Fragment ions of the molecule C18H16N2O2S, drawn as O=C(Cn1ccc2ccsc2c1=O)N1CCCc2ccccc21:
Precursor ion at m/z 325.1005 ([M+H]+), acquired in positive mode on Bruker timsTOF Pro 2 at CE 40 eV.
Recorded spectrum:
123.0923	79
134.0059	154
164.0165	999
190.0289	22
209.0561	21
211.9798	21
Collision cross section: 243.4
